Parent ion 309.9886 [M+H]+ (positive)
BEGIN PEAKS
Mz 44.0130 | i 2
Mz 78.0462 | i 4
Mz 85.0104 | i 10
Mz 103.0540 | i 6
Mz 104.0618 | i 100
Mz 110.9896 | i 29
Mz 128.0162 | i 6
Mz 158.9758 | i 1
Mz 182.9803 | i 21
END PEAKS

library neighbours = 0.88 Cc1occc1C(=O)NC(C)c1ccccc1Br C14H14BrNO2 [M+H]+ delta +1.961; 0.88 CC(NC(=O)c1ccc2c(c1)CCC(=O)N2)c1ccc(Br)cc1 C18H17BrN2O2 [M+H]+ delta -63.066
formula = C13H12BrNOS
smiles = CC(NC(=O)c1cccs1)c1ccc(Br)cc1
instrument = Orbitrap ID-X
collision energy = NCE 60%
